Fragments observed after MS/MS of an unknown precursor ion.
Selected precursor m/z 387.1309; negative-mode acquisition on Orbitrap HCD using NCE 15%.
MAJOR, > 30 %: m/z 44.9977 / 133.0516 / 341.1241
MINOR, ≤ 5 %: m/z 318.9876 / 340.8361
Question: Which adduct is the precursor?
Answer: [M+HCOO]-
Question: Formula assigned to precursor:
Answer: C18H19N4O6-
Question: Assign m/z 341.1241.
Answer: C17H17N4O4-
Question: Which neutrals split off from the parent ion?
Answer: CH2O2 (formic acid from the adduct) to 341.1241
Question: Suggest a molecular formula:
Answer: C17H18N4O4
Question: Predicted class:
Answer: Pyrrolopyrimidine nucleosides and nucleotides
Question: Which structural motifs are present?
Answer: alcohol, benzene ring, pyrimidine
Question: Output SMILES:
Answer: Nc1ncnc2c1ccn2C1OC(C(O)c2ccccc2)C(O)C1O
